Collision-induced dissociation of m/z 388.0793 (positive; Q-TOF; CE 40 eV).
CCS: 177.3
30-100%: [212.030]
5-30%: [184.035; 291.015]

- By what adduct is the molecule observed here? [M+H]+
- State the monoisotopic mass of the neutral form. 387.0711
- What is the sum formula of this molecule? C18H17N3O3S2
- Which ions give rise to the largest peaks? 291.015 C14H11O3S2+; 184.035 C12H8S+
- Calc. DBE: 12
- Structural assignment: Cn1cc(NC(=O)c2ccccc2Sc2ccc(S(C)(=O)=O)cc2)cn1
